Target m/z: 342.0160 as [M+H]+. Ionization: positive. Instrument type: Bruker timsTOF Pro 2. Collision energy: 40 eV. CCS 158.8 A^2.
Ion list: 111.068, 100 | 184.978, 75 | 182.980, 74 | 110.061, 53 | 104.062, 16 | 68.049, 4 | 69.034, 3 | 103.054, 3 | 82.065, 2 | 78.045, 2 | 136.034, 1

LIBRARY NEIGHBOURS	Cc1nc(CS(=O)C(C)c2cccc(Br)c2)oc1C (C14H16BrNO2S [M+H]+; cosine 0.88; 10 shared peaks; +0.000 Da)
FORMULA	C14H16BrNO2S
PRECURSOR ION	C14H17BrNO2S+
GROUPS	benzene ring, aryl bromide
SMILES	c1(C)oc(CS(=O)Cc2ccc(Br)cc2C)nc1C
NAME	2-{[(4-bromo-2-methylphenyl)methanesulfinyl]methyl}-4,5-dimethyl-1,3-oxazole
